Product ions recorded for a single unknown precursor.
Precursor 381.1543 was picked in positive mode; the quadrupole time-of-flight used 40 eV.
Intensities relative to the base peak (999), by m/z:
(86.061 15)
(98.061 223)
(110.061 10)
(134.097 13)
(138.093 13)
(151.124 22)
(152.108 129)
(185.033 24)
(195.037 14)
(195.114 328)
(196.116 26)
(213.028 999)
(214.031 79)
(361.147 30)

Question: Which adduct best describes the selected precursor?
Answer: [M+H]+
Question: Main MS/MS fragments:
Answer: 361.147 C18H19F2N4O2+; 213.028 C9H4F3N2O+; 195.114 C10H15N2O2+; 98.061 C5H8NO+
Question: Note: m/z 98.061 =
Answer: C5H8NO+
Question: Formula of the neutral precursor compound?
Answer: C18H19F3N4O2
Question: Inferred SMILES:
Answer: O=C1CCCN1CC1CCN(C(=O)c2c(C(F)(F)F)nc3ccccn23)C1
